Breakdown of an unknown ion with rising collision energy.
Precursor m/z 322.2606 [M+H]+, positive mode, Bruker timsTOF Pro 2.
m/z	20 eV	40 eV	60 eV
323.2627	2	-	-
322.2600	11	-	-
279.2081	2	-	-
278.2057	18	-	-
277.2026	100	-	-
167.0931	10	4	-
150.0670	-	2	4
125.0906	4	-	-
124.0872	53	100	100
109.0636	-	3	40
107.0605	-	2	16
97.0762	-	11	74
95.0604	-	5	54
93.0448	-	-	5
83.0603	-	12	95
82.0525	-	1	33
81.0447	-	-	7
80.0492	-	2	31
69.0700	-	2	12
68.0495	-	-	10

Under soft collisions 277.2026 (C15H25N4O+) leads; under hard collisions 124.0872 (C6H10N3+) leads.
1. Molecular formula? C17H31N5O
2. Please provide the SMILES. n1cc(C(CNC(=O)NC2CCC(C)(C)CC2)N(C)C)cn1C
